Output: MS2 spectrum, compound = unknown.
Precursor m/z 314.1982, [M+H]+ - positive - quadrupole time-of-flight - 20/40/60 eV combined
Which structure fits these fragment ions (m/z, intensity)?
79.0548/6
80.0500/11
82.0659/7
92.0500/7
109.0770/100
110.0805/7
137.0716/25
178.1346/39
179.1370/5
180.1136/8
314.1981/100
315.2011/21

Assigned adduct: [M+H]+. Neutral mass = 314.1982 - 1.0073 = 313.1909 Da.
Candidates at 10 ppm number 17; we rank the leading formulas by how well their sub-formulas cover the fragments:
C14H24FN5O2 -1.5 ppm, 88%
C17H23N5O +2.1 ppm, 86%
C15H28N3O2P -3.2 ppm, 86%
Candidate C17H23N5O preferred (+2.1 ppm, RDBE 9); candidates such as C14H24FN5O2 achieve the same coverage only with more heteroatom kinds.
So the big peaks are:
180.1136 C9H14N3O+, loss of C8H10N2
178.1346 C10H16N3+, loss of C7H8N2O
137.0716 C7H9N2O+, loss of C10H15N3
109.0770 C6H9N2+, loss of C11H15N3O
80.0500 C5H6N+, loss of C12H18N4O
Note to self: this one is Cc1cc(C)n(CC(=O)N2CCN(Cc3ccncc3)CC2)n1, C17H23N5O.
